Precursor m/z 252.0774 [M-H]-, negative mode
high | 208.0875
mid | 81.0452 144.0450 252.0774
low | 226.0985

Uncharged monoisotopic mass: 253.0851. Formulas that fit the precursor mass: C9H12ClN7 (+1.6 ppm), C14H11N3O2 (-1.8 ppm), C9H11F4N3O (+3.4 ppm); 7 CHNOPSFCl formulas within 5 ppm. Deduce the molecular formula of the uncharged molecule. C14H11N3O2. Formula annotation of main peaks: 208.0875 C13H10N3-; 144.0450 C9H6NO-; 81.0452 C4H5N2-. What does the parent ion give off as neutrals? CO2 (carbon dioxide) to 208.0875. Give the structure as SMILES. Cc1nccn1-c1cc(C(=O)O)c2ccccc2n1. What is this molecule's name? 2-(2-methyl-1H-imidazol-1-yl)quinoline-4-carboxylic acid. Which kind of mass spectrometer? Orbitrap ID-X. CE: 15% (normalized).
